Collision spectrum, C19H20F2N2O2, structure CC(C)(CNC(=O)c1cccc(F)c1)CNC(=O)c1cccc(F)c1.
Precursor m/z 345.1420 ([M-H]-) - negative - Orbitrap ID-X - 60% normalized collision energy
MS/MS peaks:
41.9983 100 CNO-
75.0237 11 C6H3-
95.0301 59 C6H4F-
138.0360 16 C7H5FNO-
